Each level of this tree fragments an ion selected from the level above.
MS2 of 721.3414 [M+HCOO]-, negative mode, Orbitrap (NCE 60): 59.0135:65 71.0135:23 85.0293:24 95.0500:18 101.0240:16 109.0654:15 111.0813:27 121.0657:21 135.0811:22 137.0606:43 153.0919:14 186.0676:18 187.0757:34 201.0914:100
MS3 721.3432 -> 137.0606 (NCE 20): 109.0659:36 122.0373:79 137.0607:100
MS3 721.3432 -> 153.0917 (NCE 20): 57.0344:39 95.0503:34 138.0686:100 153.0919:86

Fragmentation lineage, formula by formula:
C37H53O14- -(C29H44O12)-> C8H9O2-
C37H53O14- -(C28H40O12)-> C9H13O2-
- Empirical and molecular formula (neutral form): C36H52O12
- Chemical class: Steroids and steroid derivatives / Steroidal glycosides
- What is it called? Cucurbitacine I glucoside
- Canonical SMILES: CC(C)(O)C=CC(=O)C(C)(O)C1C(O)CC2(C)C3CC=C4C(C=C(OC5OC(CO)C(O)C(O)C5O)C(=O)C4(C)C)C3(C)C(=O)CC12C
- Which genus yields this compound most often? Citrullus
